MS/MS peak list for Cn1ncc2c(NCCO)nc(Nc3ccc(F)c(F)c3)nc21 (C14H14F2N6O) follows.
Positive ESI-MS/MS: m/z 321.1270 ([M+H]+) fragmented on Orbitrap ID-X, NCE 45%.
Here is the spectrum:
strong (>30%): 321.1270 [C14H15F2N6O+] 303.1166 [C14H13F2N6+] 260.0740 [C12H8F2N5+] 167.0929 44.0495 [C2H6N+]
medium (5-30%): 277.1009 [C12H11F2N6+] 261.0582 235.0790 192.0882 [C8H10N5O+] 149.0823 149.0458 148.0619 [C6H6N5+] 146.0462 [C6H4N5+] 124.0506 123.0666 121.0509
